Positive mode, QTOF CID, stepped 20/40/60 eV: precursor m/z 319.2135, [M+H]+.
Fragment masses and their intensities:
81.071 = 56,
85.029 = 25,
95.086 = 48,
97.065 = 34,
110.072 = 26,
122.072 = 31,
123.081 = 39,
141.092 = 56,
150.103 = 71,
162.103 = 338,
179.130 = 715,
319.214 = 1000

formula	C17H26N4O2
smiles	O=C(CCC1CCCCO1)NCc1nnc(C2CC2)n1C1CC1
